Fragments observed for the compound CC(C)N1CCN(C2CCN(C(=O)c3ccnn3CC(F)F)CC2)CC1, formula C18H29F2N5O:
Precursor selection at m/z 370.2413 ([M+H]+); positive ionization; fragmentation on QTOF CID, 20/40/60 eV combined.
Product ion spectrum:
strong (>30%): 370.243 159.037
medium (5-30%): 242.111 139.031
weak (<5%): 328.196 129.139 119.025 87.092
